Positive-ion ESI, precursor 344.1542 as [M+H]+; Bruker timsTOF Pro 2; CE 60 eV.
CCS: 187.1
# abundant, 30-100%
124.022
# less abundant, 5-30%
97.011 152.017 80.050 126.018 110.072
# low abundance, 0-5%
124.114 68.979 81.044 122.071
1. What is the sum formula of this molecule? C17H21N5OS
2. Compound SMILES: CN(c1cccnn1)C1CCN(C(=O)c2cnc(C3CC3)s2)CC1
